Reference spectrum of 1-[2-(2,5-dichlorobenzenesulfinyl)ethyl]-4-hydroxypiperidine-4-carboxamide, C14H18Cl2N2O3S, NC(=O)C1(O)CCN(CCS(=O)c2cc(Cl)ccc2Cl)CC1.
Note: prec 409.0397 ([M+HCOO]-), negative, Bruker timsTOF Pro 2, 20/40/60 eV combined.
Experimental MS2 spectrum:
above 30% of base peak: 199.054 [C8H11N2O2S-]
5-30%: 99.985,143.083 [C6H11N2O2-],156.050 [C7H10NOS-],192.929 [C6H3Cl2OS-],217.065 [C8H13N2O3S-],363.035 [C14H17Cl2N2O3S-]
below 5%: 87.986 [C2H2NOS-],181.045 [C8H9N2OS-]
CCS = 193.3
